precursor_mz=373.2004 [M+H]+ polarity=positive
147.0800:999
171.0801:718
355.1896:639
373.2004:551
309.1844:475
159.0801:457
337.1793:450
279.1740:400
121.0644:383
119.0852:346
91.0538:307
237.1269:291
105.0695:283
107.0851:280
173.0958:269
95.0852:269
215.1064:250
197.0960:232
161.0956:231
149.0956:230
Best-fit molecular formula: C22H28O5. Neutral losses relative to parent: H2O (water) to 355.1896; H4O2 (two waters) to 337.1793. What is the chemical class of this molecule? Lipids and lipid-like molecules > Steroids and steroid derivatives > Hydroxysteroids. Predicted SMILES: CC1CC2C3CCC4=CC(=O)C=CC4(C)C3C(=O)CC2(C)C1(O)C(=O)CO. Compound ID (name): meprednisone. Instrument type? Orbitrap ID-X. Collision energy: NCE 15/20/30/60 merged.
